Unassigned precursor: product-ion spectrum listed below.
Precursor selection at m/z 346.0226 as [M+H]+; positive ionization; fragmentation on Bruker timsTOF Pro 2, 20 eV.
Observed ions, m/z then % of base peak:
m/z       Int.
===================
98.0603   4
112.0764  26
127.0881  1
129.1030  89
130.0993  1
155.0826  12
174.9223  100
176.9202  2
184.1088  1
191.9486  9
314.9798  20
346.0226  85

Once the [M+H]+ adduct is accounted for, M = 346.0226 - 1.0073 = 345.0153 Da.
The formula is C12H16BrN3O2S (+1.9 ppm, RDBE 6).
Key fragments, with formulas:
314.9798 C11H12BrN2O2S+, loss of methylamine (CH5N)
174.9223 C5H4BrS+, loss of C7H13N3O2
155.0826 C7H11N2O2+, loss of C5H6BrNS
129.1030 C6H13N2O+, loss of C6H4BrNOS
112.0764 C6H10NO+, loss of C6H7BrN2OS
Fragment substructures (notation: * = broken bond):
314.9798 *CC(CCC(*)=O)NC(=O)NCc1ccsc1Br
174.9223 *Cc1ccsc1Br
155.0826 *C(=O)NC1CCC(=O)N(C)C1
129.1030 *NC1CCC(=O)N(C)C1
The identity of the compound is CN1CC(NC(=O)NCc2ccsc2Br)CCC1=O, formula C12H16BrN3O2S.
